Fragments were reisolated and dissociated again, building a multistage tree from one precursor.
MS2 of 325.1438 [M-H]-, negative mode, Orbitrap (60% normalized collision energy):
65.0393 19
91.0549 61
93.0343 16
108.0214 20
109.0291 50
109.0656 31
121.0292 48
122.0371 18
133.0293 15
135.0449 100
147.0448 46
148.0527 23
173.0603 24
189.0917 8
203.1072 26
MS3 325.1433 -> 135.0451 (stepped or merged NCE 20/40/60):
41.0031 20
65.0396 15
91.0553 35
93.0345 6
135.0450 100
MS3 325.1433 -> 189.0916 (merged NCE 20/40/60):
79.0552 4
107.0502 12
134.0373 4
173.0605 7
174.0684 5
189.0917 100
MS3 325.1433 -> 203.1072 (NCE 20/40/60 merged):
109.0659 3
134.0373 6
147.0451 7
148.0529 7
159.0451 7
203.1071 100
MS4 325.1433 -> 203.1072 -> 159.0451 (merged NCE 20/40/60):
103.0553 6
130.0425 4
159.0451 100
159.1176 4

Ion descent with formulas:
C20H21O4- -(C12H14O2)-> C8H7O2-
C20H21O4- -(C8H8O2)-> C12H13O2-
C20H21O4- -(C7H6O2)-> C13H15O2- -(C3H8)-> C10H7O2-
What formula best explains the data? C20H22O4
SMILES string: CC(C)=CCc1c(O)ccc2c1OCC(c1ccc(O)cc1O)C2
Name: Preglabridin
